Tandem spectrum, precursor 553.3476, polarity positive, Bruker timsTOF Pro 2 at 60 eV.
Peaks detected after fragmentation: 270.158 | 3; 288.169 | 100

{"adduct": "[2M+Na]+", "neutral_mass": "265.1790", "formula": "C14H23N3O2", "fragments": "288.169 C14H23N3NaO2+, 270.158 C14H21N3NaO+"}
